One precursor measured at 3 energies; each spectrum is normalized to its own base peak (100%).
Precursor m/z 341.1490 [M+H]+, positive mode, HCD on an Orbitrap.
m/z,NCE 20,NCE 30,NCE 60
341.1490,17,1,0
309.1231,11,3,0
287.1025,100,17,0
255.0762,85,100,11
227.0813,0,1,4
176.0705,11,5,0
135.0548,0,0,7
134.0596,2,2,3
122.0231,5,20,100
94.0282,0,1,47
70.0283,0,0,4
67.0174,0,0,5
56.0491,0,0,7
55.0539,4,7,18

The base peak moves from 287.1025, C15H15N2O4+, at the lowest energy to 122.0231, C6H4NO2+, at the highest.
Fragments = 309.1231 C18H17N2O3+; 287.1025 C15H15N2O4+; 255.0762 C14H11N2O3+; 176.0705 C10H10NO2+; 122.0231 C6H4NO2+; 94.0282 C5H4NO+; 55.0539 C4H7+
Formula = C19H20N2O4
Smiles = COC(=O)c1ccccc1N(C)C(=O)c1ccnc(OCC2CC2)c1
